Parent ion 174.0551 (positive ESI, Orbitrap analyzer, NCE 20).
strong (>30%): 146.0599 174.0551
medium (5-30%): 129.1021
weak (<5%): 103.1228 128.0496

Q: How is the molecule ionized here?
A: [M+H]+
Q: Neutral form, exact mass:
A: 173.0477
Q: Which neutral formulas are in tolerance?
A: C10H7NO2 (+0.8 ppm), C5H10F3NS (-4.5 ppm)
Q: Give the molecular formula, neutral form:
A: C10H7NO2
Q: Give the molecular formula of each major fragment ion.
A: 146.0599 C9H8NO+
Q: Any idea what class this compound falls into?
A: Organoheterocyclic compounds > Quinolines and derivatives > Quinoline carboxylic acids
Q: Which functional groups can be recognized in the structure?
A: carboxylic acid; benzene ring; pyridine
Q: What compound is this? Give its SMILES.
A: O=C(O)c1ccc2ccccc2n1
Q: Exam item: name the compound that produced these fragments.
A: Quinoline-2-carboxylic acid
